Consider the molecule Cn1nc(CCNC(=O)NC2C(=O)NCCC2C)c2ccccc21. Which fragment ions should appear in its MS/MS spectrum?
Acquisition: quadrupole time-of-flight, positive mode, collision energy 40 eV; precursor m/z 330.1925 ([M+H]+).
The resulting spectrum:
tall, >30%: [84.082 129.103 159.092]
medium, 5-30%: [111.092 202.098]
short, <5%: [112.076 127.087 144.069]
Collision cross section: 180.4
